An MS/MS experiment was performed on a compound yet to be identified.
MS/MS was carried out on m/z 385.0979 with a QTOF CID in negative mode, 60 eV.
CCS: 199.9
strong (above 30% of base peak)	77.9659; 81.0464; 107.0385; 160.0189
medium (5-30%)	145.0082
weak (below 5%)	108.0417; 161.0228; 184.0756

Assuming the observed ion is [M-H]-, M is 385.0979 + 1.0073 = 386.1052 Da.
The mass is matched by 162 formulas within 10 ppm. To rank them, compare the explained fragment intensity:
C10H20ClFN8O3S 0.0 ppm, 100%
C11H23F4N2O4PS -0.1 ppm, 100%
C18H18N4O4S +0.8 ppm, 100%
C10H19F5N4O4S +1.2 ppm, 100%
C15H19FN4O5S -2.2 ppm, 100%
Coverage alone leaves C18H18N4O4S and C10H19F5N4O4S tied. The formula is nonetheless C18H18N4O4S (+0.8 ppm, RDBE 12).
Product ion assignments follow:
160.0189 C4H6N3O2S-, loss of C14H11NO2
145.0082 C4H5N2O2S-, loss of C14H12N2O2
81.0464 C4H5N2-, loss of C14H12N2O4S
77.9659 NO2S-, loss of C18H17N3O2
Fragments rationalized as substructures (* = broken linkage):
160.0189 *NS(=O)(=O)c1cn(C)cn1
145.0082 *S(=O)(=O)c1cn(C)cn1
81.0464 *c1cn(C)cn1
77.9659 *NS(*)(=O)=O
Identified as Cn1cnc(S(=O)(=O)NCC(=O)Nc2ccc(Oc3ccccc3)cc2)c1 (molecular formula C18H18N4O4S).
